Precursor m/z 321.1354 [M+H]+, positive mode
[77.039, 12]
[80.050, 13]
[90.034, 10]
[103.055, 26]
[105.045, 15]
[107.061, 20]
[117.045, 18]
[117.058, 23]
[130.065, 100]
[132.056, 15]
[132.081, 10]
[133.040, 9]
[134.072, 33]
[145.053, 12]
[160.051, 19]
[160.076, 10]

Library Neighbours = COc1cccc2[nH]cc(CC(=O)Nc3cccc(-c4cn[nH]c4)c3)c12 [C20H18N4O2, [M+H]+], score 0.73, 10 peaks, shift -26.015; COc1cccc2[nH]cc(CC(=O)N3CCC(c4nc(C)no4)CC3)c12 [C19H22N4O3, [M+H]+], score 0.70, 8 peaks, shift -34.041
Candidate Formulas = C15H17FN4O3 (-1.1 ppm), C18H16N4O2 (+2.5 ppm), C15H26ClO3P (-8.4 ppm); 50 CHNOPSFCl formulas within 10 ppm
Formula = C18H16N4O2
Smiles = O(C)c1cccc2[nH]cc(CC(=O)Nc3cccc4cn[nH]c34)c12
Instrument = Bruker timsTOF Pro 2
Collision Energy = 60 eV
Ccs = 182.6
